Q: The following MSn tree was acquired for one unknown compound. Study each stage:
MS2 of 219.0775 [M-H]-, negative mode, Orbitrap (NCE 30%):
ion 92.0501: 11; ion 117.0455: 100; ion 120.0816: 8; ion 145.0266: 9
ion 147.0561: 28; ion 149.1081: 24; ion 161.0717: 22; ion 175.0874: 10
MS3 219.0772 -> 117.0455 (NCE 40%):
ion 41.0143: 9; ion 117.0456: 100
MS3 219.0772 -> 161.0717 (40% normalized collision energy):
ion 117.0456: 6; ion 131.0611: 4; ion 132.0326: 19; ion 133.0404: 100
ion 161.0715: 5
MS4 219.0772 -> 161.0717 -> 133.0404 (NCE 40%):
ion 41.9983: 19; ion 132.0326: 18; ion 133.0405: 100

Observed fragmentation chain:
C11H11N2O3- -(C4H6O3)-> C7H5N2-
C11H11N2O3- -(C2H2O2)-> C9H9N2O- -(C2H4)-> C7H5N2O-
Formula	C11H12N2O3
Smiles	CCn1c(=O)n(CC(=O)O)c2ccccc21
